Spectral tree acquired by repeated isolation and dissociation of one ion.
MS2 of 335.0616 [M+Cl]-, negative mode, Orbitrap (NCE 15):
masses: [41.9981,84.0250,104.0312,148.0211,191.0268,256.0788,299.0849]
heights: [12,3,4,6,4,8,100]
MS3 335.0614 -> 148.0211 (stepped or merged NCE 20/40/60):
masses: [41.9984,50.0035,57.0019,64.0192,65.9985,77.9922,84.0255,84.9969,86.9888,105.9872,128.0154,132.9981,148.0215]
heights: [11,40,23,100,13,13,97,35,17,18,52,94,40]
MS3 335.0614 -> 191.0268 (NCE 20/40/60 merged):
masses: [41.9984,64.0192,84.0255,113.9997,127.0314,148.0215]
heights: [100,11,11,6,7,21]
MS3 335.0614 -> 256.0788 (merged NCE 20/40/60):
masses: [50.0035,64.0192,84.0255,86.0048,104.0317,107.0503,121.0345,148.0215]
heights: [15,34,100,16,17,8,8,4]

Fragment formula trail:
C13H14ClF2N2O4- -(C8H10ClNO2)-> C5H4F2NO2-
C13H14ClF2N2O4- -(CH2ClNO)-> C12H12F2NO3-
Question: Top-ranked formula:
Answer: C13H14F2N2O4
Question: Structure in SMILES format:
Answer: NC(=O)C(F)(F)C1(O)CN(C(=O)OCc2ccccc2)C1
